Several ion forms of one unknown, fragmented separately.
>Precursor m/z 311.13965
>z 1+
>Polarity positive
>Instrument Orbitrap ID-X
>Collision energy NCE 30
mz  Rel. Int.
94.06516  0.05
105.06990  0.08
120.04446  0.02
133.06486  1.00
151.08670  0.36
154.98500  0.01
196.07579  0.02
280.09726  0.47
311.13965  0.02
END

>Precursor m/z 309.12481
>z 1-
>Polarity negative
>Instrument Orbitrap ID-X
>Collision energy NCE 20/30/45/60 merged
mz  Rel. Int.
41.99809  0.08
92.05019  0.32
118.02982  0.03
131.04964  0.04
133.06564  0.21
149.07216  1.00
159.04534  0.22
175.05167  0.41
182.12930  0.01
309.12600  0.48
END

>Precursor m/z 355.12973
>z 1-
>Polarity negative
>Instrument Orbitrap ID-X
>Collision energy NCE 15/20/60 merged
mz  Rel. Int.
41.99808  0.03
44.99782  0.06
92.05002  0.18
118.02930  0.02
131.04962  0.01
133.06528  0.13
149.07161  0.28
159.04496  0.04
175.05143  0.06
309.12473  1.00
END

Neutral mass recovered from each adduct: 310.1324 from 311.13965 as [M+H]+; 310.1321 from 309.12481 as [M-H]-; 310.1315 from 355.12973 as [M+HCOO]-.
{"formula": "C18H18N2O3", "fragments": "from the [M+HCOO]- precursor, 309.12473 C18H17N2O3-; 175.05143 C9H7N2O2-; 149.07161 C8H9N2O-; 133.06528 C9H9O-; 92.05002 C6H6N-", "smiles": "CNC(=O)c1cccc(NC(=O)C2CCOc3ccccc32)c1"}
